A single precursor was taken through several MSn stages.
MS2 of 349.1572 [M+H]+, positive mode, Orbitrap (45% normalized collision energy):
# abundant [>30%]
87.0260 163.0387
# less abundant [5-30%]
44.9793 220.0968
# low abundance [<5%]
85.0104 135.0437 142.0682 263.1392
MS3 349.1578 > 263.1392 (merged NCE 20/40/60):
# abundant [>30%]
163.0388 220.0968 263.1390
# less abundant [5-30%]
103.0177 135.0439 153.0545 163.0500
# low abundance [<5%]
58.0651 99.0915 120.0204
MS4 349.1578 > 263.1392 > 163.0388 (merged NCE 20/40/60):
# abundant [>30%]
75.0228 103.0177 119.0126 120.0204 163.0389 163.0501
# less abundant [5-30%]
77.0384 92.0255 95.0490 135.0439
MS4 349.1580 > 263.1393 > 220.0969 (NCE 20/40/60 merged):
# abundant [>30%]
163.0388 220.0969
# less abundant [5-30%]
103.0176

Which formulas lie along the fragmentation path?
C18H25N2O3S+ -(C4H6S)-> C14H19N2O3+ -(C5H12N2)-> C9H7O3+
C18H25N2O3S+ -(C4H6S)-> C14H19N2O3+ -(C2H5N)-> C12H14NO3+
{"formula": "C18H24N2O3S", "smiles": "COC(=O)c1ccc(C(=O)N2CCCN(C3CCSC3)CC2)cc1", "name": "methyl 4-[4-(thiolan-3-yl)-1,4-diazepane-1-carbonyl]benzoate"}
